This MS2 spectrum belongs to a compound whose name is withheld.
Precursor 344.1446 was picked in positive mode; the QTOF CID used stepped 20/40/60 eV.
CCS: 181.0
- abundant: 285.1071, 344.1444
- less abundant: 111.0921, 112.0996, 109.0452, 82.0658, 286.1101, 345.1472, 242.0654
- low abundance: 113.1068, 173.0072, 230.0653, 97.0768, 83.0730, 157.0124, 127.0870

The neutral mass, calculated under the [M+H]+ assumption, is 344.1446 - 1.0073 = 343.1373 Da.
Mass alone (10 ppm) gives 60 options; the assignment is C15H22FN3O3S, error +2.1 ppm, RDBE 6.
Fragment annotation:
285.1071 C13H18FN2O2S+, loss of C2H5NO
242.0654 C11H13FNO2S+, loss of C4H10N2O
230.0653 C10H13FNO2S+, loss of C5H10N2O
173.0072 C7H6FO2S+, loss of C8H17N3O
112.0996 C6H12N2+, loss of C9H11FNO3S
111.0921 C6H11N2+, loss of C9H12FNO3S
109.0452 C7H6F+, loss of C8H17N3O3S; fluorobenzyl
97.0768 C5H9N2+, loss of C10H14FNO3S
82.0658 C5H8N+, loss of C10H15FN2O3S
Likely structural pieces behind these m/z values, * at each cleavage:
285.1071 *CN1CCCN(S(=O)(=O)c2cc(C)cc(F)c2)CC1
173.0072 *S(=O)(=O)c1cc(C)cc(F)c1
112.0996 *CN1CCCN(*)CC1
111.0921 *CN1CCCN(*)CC1
Final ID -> CNC(=O)CN1CCCN(S(=O)(=O)c2cc(C)cc(F)c2)CC1 | C15H22FN3O3S
